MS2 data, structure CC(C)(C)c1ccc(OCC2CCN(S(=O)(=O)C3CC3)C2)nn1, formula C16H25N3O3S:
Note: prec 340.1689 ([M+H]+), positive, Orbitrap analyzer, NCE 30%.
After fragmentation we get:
MZ  int  label
41.0384  3  C3H5+
82.0648  8  C5H8N+
83.0726  3  C5H9N+
84.0803  5  C5H10N+
96.0802  3
124.1117  23
134.0267  91  C4H8NO2S+
153.1019  11  C8H13N2O+
188.0738  100  C8H14NO2S+
340.1693  13  C16H26N3O3S+
